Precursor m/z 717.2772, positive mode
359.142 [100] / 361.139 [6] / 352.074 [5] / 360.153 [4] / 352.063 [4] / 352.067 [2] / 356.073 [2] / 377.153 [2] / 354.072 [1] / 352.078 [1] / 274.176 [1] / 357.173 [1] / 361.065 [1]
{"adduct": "[2M+H]+", "formula": "C19H22N2O3S", "precursor_ion": "C38H45N4O6S2+", "instrument": "Bruker timsTOF Pro 2", "collision_energy": "20 eV", "ccs": "260.9"}
